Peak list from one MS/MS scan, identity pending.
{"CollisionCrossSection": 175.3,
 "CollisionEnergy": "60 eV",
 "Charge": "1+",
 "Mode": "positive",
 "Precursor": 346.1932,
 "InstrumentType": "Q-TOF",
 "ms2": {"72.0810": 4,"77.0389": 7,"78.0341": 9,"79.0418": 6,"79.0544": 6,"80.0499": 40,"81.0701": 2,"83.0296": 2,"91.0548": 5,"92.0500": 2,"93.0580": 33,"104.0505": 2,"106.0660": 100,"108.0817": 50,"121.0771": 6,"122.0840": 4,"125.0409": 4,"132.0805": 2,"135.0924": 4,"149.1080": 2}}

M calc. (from [M+H]+): 346.1932 - 1.0073 = 345.1859 Da
Accurate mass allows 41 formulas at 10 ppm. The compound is C19H24FN3O2 (+1.9 ppm, 9 rings plus double bonds).
Given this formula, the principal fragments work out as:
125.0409 C7H6FO+, loss of C12H19N3O
122.0840 C7H10N2+, loss of C12H15FNO2
80.0499 C5H6N+, loss of C14H19FN2O2
79.0544 C6H7+, loss of C13H18FN3O2
79.0418 C5H5N+, loss of C14H20FN2O2
78.0341 C5H4N+, loss of C14H21FN2O2
77.0389 C6H5+, loss of C13H20FN3O2; phenyl
72.0810 C4H10N+, loss of C15H15FN2O2
Fragment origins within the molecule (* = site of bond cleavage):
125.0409 *COc1ccccc1F
122.0840 *N(*)C(C)c1cccnc1
80.0499 *c1cccnc1
79.0544 *c1ccccc1*
Best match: 3-ethyl-1-[1-(2-fluorophenoxy)propan-2-yl]-3-[1-(pyridin-3-yl)ethyl]urea (C19H24FN3O2), SMILES c1cccc(F)c1OCC(C)NC(=O)N(CC)C(C)c1cccnc1
